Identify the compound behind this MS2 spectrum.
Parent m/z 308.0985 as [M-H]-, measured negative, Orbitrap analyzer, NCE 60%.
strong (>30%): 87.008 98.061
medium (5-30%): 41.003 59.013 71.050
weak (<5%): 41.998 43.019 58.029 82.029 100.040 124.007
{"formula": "C11H19NO9", "class": "Carbohydrates and carbohydrate conjugates", "groups": "carboxylic acid; amide; alcohol", "smiles": "CC(=O)NC1C(O)CC(O)(C(=O)O)OC1C(O)C(O)CO", "name": "N-acetylneuraminic acid", "main_genus": "Homo"}
